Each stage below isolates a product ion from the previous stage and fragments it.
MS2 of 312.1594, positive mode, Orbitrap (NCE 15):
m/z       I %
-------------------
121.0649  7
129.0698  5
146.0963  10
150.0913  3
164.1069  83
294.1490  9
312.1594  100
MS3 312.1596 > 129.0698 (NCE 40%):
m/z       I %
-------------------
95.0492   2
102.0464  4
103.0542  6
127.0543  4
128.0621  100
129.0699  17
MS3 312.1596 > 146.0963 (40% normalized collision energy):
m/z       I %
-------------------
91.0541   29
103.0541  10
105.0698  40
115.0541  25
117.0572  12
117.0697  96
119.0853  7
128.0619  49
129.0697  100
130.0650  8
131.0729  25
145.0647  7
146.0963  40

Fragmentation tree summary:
C19H22NO3+ -(C9H13NO3)-> C10H9+
C19H22NO3+ -(C9H10O3)-> C10H12N+
{"adduct": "[M+H]+", "formula": "C19H21NO3", "smiles": "COc1ccc(CC(=O)NCC2Cc3ccccc3CO2)cc1"}
